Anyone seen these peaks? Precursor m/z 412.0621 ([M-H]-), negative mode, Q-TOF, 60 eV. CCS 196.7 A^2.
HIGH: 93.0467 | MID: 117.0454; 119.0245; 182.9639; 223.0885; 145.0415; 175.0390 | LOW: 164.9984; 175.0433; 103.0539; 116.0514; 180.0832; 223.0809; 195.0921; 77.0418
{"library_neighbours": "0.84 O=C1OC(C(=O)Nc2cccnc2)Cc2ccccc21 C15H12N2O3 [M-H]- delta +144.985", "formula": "C21H17Cl2N3O2", "smiles": "O=C(NC(Cc1ccccc1)C(=O)Nc1cccnc1)c1ccc(Cl)cc1Cl"}
